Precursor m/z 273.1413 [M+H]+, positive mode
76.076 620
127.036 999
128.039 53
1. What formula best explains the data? C13H18F2N2O2
2. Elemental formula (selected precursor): C13H19F2N2O2+
3. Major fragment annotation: 127.036 C7H5F2+, 76.076 C3H10NO+
4. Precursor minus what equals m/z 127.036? C6H14N2O2
5. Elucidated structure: CC(CO)NC(=O)NCC(C)c1ccc(F)c(F)c1
6. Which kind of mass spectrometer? Bruker timsTOF Pro 2
7. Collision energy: 40 eV
8. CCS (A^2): 155.9
